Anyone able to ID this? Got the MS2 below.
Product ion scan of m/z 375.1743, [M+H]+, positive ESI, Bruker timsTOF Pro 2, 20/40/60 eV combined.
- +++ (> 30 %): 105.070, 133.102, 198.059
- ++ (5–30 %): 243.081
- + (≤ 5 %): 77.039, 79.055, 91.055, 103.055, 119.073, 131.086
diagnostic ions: 91.055 = benzyl/tropylium
formula: C20H26N2O3S
groups: amide, sulfone, aniline nitrogen, benzene ring
smiles: CCc1ccc(C(C)NC(=O)CNc2cc(S(C)(=O)=O)ccc2C)cc1
